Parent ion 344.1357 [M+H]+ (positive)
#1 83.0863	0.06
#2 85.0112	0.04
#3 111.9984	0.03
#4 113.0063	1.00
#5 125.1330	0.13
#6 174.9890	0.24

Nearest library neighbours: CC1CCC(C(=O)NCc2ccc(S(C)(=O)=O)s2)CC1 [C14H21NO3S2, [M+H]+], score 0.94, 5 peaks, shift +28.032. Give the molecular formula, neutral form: C16H25NO3S2. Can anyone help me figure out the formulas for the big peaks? 174.9890 C6H7O2S2+; 125.1330 C9H17+; 85.0112 C4H5S+; 83.0863 C6H11+. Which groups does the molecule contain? amide, sulfone, thiophene. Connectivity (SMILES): CC1CCC(C)(C(=O)NCc2ccc(S(C)(=O)=O)s2)C1(C)C. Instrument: Bruker timsTOF Pro 2. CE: 40 eV. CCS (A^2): 183.7.
